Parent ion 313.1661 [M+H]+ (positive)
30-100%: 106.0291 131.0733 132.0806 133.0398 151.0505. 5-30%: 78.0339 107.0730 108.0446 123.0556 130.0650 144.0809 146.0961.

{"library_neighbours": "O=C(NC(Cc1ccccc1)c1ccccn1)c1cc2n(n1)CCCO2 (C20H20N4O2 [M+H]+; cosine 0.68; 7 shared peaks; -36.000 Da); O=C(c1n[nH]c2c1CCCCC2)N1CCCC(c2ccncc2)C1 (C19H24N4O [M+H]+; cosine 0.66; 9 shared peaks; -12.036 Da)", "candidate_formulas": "C17H20N4O2 (+0.6 ppm), C14H24ClF3N2 (+2.6 ppm), C14H26F2O3S (+5.6 ppm), C17H25FO2S (+9.3 ppm); 31 CHNOPSFCl formulas within 10 ppm", "formula": "C17H20N4O2", "precursor_ion": "C17H21N4O2+", "rdbe": "10", "smiles": "c1c(C(N)=O)cc(C(=O)N2CCCC2c2cccc(C)n2)n1C", "instrument": "Bruker timsTOF Pro 2", "collision_energy": "60 eV", "ccs": "177.5"}
